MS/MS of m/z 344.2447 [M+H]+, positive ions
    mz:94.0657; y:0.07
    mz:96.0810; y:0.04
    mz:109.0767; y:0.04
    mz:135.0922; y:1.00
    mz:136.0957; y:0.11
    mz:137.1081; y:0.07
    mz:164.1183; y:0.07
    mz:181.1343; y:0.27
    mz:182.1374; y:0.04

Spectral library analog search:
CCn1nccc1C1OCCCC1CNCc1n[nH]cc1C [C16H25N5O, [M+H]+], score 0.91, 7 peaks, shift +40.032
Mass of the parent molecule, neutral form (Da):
343.2372
Candidate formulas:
C19H29N5O (+0.6 ppm), C19H37NS2 (+2.0 ppm), C17H34N3O2P (-4.2 ppm), C18H34ClN3O (-4.7 ppm), C13H31F2N5O3 (-6.0 ppm); 12 CHNOPSFCl formulas within 10 ppm
Predicted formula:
C19H29N5O
Peak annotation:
181.1343 C10H17N2O+, 164.1183 C9H14N3+, 137.1081 C8H13N2+, 135.0922 C8H11N2+, 109.0767 C6H9N2+, 96.0810 C6H10N+, 94.0657 C6H8N+
Functional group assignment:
secondary amine; pyrazole; pyrimidine
Deduced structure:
CCn1cc(C2OCCCC2CNC(C)c2cnc(C)nc2C)cn1
Identify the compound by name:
[1-(2,4-dimethylpyrimidin-5-yl)ethyl]({[(2R,3S)-2-(1-ethyl-1H-pyrazol-4-yl)oxan-3-yl]methyl})amine
Instrument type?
Bruker timsTOF Pro 2
CE:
40 eV
CCS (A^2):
183.3
